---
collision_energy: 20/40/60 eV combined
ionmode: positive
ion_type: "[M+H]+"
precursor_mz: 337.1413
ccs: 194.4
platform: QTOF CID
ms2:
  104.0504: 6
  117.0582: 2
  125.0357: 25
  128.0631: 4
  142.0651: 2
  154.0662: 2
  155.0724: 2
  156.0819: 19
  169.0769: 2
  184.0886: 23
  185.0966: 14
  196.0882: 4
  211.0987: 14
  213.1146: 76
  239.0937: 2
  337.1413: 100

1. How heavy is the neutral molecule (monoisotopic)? 336.1335
2. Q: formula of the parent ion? C17H17N6O2+
3. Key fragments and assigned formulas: 213.1146 C12H13N4+, 211.0987 C12H11N4+, 196.0882 C12H10N3+, 184.0886 C11H10N3+, 125.0357 C5H5N2O2+, 104.0504 C7H6N+
4. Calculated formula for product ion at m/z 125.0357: C5H5N2O2+
5. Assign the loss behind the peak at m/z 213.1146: C5H4N2O2
6. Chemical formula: C17H16N6O2
7. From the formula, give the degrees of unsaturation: 13
8. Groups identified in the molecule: amide, pyridine, imidazole
9. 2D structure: Cn1cc(C(=O)N2CCc3nnc(-c4ccncc4)cc3C2)[nH]c1=O
